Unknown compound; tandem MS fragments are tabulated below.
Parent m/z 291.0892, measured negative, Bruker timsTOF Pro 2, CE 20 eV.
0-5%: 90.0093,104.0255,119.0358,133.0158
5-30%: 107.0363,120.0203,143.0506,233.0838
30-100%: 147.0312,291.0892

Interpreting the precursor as [M-H]- gives M = 291.0892 + 1.0073, i.e. 292.0965 Da.
42 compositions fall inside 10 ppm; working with C16H12N4O2 (+1.5 ppm; RDBE 13).
Fragment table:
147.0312 C6H3N4O-, loss of C10H8O
143.0506 C10H7O-, loss of C6H4N4O
133.0158 C5HN4O-, loss of C11H10O
120.0203 C5H2N3O-, loss of C11H9NO
107.0363 C4H3N4-, loss of C12H8O2
Which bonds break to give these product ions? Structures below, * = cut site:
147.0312 *CC(=O)Nc1[nH]ncc1C#N
143.0506 *Oc1ccc2ccccc2c1
133.0158 *C(=O)Nc1[nH]ncc1C#N
120.0203 *CC(=O)Nc1[nH]ncc1*
Output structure N#Cc1cn[nH]c1NC(=O)COc1ccc2ccccc2c1, formula C16H12N4O2.
